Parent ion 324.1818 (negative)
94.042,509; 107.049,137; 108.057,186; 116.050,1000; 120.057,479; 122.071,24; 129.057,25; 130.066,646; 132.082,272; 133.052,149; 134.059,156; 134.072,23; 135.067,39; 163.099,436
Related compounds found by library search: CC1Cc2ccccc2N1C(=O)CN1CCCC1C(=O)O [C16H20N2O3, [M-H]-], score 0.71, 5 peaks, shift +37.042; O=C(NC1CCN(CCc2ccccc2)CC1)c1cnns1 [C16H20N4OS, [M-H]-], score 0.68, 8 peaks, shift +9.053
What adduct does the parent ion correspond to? [M-H]-
Formula: C18H23N5O
Identify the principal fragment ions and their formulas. 163.099 C8H11N4-; 134.059 C8H8NO-; 132.082 C9H10N-; 130.066 C9H8N-; 120.057 C6H6N3-; 116.050 C8H6N-; 108.057 C5H6N3-; 94.042 C4H4N3-
SMILES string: CC1Cc2ccccc2N1C(=O)CN1CCC(c2nnc[nH]2)CC1
Which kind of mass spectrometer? Bruker timsTOF Pro 2
CE: 60 eV
Collision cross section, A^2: 186.1
